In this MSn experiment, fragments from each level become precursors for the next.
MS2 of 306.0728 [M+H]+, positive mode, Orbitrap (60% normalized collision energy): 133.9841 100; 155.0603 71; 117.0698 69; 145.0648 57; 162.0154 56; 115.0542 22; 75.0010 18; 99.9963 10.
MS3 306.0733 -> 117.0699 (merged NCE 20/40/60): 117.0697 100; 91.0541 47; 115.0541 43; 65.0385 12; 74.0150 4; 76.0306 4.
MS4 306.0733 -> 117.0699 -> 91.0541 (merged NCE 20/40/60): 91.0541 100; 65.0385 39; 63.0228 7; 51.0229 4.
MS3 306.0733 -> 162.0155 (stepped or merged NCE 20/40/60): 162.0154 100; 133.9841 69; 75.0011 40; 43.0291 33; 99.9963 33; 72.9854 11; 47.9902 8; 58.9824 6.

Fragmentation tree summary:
C14H16N3OS2+ -(C5H7N3OS2)-> C9H9+ -(C2H2)-> C7H7+
C14H16N3OS2+ -(C10H8O)-> C4H8N3S2+
Which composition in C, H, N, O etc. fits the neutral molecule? C14H15N3OS2
Tentative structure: CCSc1nnc(NC(=O)C2CC2c2ccccc2)s1
